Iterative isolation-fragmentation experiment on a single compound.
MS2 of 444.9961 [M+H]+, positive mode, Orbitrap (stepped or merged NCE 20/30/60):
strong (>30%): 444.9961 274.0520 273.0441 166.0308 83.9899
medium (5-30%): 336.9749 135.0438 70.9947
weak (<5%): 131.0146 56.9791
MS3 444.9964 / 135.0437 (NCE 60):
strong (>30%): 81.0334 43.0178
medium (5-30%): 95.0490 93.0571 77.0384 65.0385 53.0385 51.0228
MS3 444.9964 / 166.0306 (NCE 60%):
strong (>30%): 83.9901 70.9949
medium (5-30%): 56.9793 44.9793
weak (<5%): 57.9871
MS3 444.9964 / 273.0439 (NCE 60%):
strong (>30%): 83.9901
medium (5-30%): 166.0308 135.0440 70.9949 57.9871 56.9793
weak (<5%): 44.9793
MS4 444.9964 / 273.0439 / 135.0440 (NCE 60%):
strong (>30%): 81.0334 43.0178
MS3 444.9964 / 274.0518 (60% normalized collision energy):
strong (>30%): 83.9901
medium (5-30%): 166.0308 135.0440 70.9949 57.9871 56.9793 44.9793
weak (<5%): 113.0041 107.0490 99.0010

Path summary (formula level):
C18H14BrN4O3S+, minus C10H7BrN4OS gives C8H7O2+
C18H14BrN4O3S+, minus C12H8BrO3 gives C6H6N4S+
C18H14BrN4O3S+, minus C6H5BrO gives C12H9N4O2S+, minus C4H2N4S gives C8H7O2+
C18H14BrN4O3S+, minus C6H4BrO gives C12H10N4O2S+
Chemical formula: C18H13BrN4O3S
Proposed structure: Brc1ccc(OCc2nnc3sc(C4COc5ccccc5O4)nn23)cc1
